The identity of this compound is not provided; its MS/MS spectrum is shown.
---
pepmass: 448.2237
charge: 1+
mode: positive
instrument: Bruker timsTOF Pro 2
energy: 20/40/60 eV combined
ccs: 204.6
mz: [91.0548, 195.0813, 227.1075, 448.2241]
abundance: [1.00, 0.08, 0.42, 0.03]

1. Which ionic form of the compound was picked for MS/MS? [M+H]+
2. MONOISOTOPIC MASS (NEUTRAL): 447.2158
3. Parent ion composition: C26H30N3O4+
4. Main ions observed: 227.1075 C15H15O2+; 195.0813 C14H11O+; 91.0548 C7H7+
5. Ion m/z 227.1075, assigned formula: C15H15O2+
6. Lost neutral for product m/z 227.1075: C11H15N3O2
7. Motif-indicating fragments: 91.0548 = benzyl/tropylium
8. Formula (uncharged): C26H29N3O4
9. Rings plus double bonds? 14
10. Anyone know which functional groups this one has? amide, methoxy, aniline nitrogen, benzene ring, pyridine, morpholine
11. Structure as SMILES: COc1cc(CN(C)C(=O)c2cc(N3CCOCC3)ccn2)ccc1OCc1ccccc1
